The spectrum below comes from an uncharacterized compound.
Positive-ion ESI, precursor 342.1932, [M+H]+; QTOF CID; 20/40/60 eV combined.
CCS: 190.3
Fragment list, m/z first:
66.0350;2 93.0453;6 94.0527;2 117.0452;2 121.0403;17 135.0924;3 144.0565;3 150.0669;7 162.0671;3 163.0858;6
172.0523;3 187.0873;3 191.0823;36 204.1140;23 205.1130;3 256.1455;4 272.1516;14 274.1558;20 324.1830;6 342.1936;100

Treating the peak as [M+H]+ leaves a neutral of 342.1932 - 1.0073 = 341.1859 Da.
Candidates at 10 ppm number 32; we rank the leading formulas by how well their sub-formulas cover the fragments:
C18H23N5O2 +2.2 ppm, 95%
C9H25FN9O2P +1.9 ppm, 76%
C10H25ClFN9O +1.4 ppm, 73%
C15H24FN5O3 -1.2 ppm, 68%
C15H27N5O2S -7.7 ppm, 64%
Best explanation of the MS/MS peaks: C18H23N5O2 (+2.2 ppm, RDBE 10).
Fragment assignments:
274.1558 C15H20N3O2+, loss of C3H4N2
272.1516 C14H18N5O+, loss of C4H6O
204.1140 C11H14N3O+, loss of C7H10N2O
191.0823 C10H11N2O2+, loss of C8H13N3
121.0403 C6H5N2O+, loss of C12H19N3O
Annotation: CC(C)C(=O)Nc1cc(C(=O)N2CCC(n3cccn3)CC2)ccn1, C18H23N5O2
